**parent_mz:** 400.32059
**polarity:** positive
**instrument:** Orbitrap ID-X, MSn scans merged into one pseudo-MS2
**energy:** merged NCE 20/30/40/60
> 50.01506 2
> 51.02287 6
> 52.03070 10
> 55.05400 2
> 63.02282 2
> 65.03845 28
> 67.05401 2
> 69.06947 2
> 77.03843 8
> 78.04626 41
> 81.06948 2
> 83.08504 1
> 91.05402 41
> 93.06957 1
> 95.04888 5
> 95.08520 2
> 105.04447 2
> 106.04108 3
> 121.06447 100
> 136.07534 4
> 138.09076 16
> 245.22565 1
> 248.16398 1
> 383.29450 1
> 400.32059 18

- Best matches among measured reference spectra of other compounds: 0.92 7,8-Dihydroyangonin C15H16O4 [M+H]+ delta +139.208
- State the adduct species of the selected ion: [M+H]+
- What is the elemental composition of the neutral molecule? C26H41NO2
- Annotate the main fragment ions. 138.09076 C8H12NO+, 121.06447 C8H9O+, 91.05402 C7H7+, 78.04626 C6H6+, 65.03845 C5H5+
- To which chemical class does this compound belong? Benzenoids / Phenol ethers
- Biosynthesis-based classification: Fatty acids; Fatty amides
- Compound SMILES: CCCCCC=CCC=CCCCCCCCC(=O)NCc1cccc(OC)c1
- What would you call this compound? (9Z,12Z)-N-(3-Methoxybenzyl)Octadeca-9,12-Dienamide
- Literature-reported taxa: Lepidium meyenii
